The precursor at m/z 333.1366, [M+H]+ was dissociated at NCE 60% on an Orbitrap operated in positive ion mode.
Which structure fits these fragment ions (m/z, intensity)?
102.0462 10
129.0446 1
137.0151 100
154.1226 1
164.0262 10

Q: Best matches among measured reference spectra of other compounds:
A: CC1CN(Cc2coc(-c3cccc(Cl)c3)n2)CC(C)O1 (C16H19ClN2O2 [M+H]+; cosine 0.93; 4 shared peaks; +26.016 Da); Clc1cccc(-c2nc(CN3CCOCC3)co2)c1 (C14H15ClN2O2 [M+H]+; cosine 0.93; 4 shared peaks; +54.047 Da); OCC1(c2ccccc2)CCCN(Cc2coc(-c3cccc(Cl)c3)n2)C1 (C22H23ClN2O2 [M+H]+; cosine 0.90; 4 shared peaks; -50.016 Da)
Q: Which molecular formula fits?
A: C18H21ClN2O2
Q: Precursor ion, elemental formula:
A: C18H22ClN2O2+
Q: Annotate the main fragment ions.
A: 164.0262 C9H7ClN+
Q: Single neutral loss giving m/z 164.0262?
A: C9H15NO2
Q: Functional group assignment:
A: tertiary amine, benzene ring, morpholine, aryl chloride
Q: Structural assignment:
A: C1CN(Cc2coc(-c3ccc(Cl)cc3)n2)C2CCCCC2O1
